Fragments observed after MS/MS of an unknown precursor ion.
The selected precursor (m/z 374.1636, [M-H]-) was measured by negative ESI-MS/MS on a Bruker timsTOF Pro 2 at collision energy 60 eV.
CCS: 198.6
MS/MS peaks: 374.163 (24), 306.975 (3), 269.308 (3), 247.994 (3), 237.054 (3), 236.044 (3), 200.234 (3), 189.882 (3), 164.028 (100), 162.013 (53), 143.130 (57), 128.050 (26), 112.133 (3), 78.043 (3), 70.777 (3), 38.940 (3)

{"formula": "C20H26ClN3O2", "smiles": "C(C1CCOC1)N1CCC(NC(=O)Cc2c[nH]c3cc(Cl)ccc23)CC1"}
